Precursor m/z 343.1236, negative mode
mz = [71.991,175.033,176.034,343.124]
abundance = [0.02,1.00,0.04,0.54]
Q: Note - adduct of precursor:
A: [M-H]-
Q: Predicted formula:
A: C17H20N4O2S
Q: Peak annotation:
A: 175.033 C9H7N2S-
Q: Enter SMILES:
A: O=C(NCCCN1CCCC1=O)Nc1nc(-c2ccccc2)cs1
Q: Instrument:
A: Bruker timsTOF Pro 2
Q: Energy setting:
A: 20 eV
Q: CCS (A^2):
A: 200.8
